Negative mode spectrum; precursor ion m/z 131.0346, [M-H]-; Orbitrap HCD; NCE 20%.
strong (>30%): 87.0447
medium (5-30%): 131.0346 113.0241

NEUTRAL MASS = 132.0423
FORMULA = C5H8O4
FRAGMENTS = 113.0241 C5H5O3-, 87.0447 C4H7O2-
NP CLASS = Fatty acids / Fatty Acids and Conjugates
SMILES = CC(CC(=O)O)C(=O)O
NAME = 2-Methylsuccinic acid
REPORTED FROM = Aloe africana
